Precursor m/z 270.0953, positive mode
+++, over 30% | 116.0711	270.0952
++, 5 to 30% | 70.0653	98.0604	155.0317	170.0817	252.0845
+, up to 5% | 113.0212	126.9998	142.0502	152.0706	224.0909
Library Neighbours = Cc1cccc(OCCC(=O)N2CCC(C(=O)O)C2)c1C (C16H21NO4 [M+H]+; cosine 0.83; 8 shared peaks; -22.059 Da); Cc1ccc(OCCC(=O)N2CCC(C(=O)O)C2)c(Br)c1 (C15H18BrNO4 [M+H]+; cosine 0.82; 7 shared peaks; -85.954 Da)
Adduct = [M+H]+
Neutral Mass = 269.0875
Candidate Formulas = C10H14F3NO4 (+2.0 ppm), C8H19N3O3S2 (+4.6 ppm), C12H15NO6 (-7.1 ppm); 20 CHNOPSFCl formulas within 10 ppm
Formula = C10H14F3NO4
Groups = carboxylic acid; amide; pyrrolidine; trifluoromethyl
Smiles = O=C(O)C1CCN(C(=O)CCOCC(F)(F)F)C1
Name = 1-[3-(2,2,2-trifluoroethoxy)propanoyl]pyrrolidine-3-carboxylic acid
Instrument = Bruker timsTOF Pro 2
Collision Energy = 20 eV
Ccs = 153.4
